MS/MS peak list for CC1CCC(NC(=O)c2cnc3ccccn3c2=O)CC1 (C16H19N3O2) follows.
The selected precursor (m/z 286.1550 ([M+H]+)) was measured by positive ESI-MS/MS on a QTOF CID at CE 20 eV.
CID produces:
mass       height
---------------------
112.113    5.1
172.051    3.9
173.035    100.0
175.051    8.2
190.062    2.9
286.155    69.8
